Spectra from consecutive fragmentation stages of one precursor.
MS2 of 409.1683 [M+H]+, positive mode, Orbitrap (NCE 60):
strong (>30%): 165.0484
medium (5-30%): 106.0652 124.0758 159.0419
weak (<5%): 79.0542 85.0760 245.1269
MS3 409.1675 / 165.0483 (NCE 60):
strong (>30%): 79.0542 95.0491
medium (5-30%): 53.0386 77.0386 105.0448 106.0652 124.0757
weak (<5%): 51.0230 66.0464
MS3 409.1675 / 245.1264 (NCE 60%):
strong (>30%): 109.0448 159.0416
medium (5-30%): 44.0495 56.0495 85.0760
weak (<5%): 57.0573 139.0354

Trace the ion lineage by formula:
C20H24F3N4S+, minus C12H15F3N2 gives C8H9N2S+
C20H24F3N4S+, minus C8H8N2S gives C12H16F3N2+
Elemental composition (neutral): C20H23F3N4S. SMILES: Cc1cc(C)nc(NC(=S)N2CCN(Cc3ccc(C(F)(F)F)cc3)CC2)c1.
